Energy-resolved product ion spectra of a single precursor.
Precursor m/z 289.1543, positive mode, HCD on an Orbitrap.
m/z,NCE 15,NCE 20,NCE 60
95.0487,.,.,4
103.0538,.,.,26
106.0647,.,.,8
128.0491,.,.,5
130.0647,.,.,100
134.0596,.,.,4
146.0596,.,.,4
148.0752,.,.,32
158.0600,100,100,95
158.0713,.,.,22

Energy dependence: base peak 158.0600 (C10H8NO+) at low CE -> 130.0647 (C9H8N+) at high CE.
Adduct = [M+H]+
Fragments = 158.0600 C10H8NO+; 130.0647 C9H8N+
Formula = C16H20N2O3
Class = Organic acids and derivatives > Carboxylic acids and derivatives
Smiles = C(C(C)C)C(NC(=O)c1ccc2ccn(C)c2c1)C(=O)O
